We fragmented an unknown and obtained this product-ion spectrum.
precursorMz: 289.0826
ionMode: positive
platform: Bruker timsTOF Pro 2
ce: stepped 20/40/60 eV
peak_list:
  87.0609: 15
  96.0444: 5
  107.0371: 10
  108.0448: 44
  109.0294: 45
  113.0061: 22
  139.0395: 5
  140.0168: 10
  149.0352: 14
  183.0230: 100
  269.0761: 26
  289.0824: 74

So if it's [M+H]+, the molecule itself is 289.0826 - 1.0073 = 288.0753 Da.
46 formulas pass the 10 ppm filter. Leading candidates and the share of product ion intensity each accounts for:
C10H8F4N6 +2.3 ppm, 78%
C12H14F2N2O2S +3.2 ppm, 100%
C9H13ClF4N4 -4.0 ppm, 90%
C9H13ClN6O3 +5.4 ppm, 76%
C12H9FN6O2 -6.2 ppm, 89%
Assigning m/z 149.0352 as C7H5N2O2+ works for C12H14F2N2O2S; the same peak has no subformula in C9H13ClF4N4.
Of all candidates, C12H14F2N2O2S explains the product ions best (+3.2 ppm, RDBE 6).
Assigned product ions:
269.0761 C12H14FN2O2S+, loss of hydrogen fluoride (FH)
183.0230 C7H7N2O2S+, loss of C5H8F2
149.0352 C7H5N2O2+, loss of C5H10F2S
139.0395 C5H9F2S+, loss of C7H6N2O2
87.0609 C5H8F+, loss of C7H7FN2O2S
The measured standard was 2-[(3,3-difluoropentyl)sulfanyl]-5-(2-methylfuran-3-yl)-1,3,4-oxadiazole (C12H14F2N2O2S), SMILES CCC(F)(F)CCSc1nnc(-c2ccoc2C)o1.
